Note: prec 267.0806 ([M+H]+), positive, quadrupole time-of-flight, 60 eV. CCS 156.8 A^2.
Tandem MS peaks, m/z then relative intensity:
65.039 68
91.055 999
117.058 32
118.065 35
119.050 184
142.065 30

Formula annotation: C12H14N2O3S
Predicted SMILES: CCS(=O)(=O)Cc1noc(-c2cccc(C)c2)n1
